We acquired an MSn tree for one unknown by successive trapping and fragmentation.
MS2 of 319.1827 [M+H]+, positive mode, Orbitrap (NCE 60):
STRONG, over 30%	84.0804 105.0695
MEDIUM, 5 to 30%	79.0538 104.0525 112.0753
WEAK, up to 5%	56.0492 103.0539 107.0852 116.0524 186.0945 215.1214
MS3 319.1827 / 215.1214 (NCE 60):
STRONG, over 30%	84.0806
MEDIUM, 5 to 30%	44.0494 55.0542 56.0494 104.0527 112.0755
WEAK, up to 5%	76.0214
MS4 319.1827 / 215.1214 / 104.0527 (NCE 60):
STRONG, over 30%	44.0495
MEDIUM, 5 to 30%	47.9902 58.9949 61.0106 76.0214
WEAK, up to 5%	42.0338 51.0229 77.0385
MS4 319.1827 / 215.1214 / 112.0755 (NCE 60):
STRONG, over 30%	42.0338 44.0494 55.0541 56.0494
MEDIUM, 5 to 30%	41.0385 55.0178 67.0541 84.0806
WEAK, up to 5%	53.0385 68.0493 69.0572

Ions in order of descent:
C18H27N2OS+, minus C8H8 gives C10H19N2OS+, minus C6H9NO gives C4H10NS+
C18H27N2OS+, minus C8H8 gives C10H19N2OS+, minus C4H9NS gives C6H10NO+
So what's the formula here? C18H26N2OS. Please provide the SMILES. CC(c1ccccc1)N1CCCC(C(=O)N2CCSCC2)C1.
